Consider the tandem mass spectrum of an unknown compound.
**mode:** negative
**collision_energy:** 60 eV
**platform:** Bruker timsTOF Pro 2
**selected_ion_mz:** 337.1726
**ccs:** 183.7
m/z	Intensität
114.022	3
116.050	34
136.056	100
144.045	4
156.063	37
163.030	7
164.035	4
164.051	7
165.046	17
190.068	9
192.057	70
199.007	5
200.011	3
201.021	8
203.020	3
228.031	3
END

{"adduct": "[M-H]-", "neutral_mass": "338.1806", "precursor_ion": "C18H23F2N2O2-", "fragments": "165.046 C11H5N2-; 156.063 C8H8F2N-; 144.045 C9H6NO-; 136.056 C8H7FN-; 116.050 C8H6N-", "formula": "C18H24F2N2O2", "rdbe": "7", "groups": "amide; tertiary amine; benzene ring; morpholine", "smiles": "CC(F)(F)c1cccc(NC(=O)C2COCCN2CC2CCC2)c1"}
